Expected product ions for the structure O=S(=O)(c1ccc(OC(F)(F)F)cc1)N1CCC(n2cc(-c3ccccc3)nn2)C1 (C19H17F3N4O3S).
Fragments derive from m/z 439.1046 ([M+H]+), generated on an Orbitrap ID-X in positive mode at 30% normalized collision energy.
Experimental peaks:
68.0492 11 C4H6N+
146.0710 23 C8H8N3+
156.0806 4
157.0884 10
158.0963 5
170.0963 25
185.1072 5 C12H13N2+
186.1149 18
189.0268 19
224.9827 100 C7H4F3O3S+
294.0408 55 C11H11F3NO3S+
439.1042 36 C19H18F3N4O3S+
